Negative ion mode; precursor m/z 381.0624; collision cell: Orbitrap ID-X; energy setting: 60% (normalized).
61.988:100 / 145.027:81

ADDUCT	[M+Cl]-
NEUTRAL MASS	346.0929
FORMULA	C18H13F3N2O2
GROUPS	amide; benzene ring; pyridine; furan; trifluoromethyl
SMILES	O=C(NCc1ccc(-c2ccco2)nc1)c1cccc(C(F)(F)F)c1
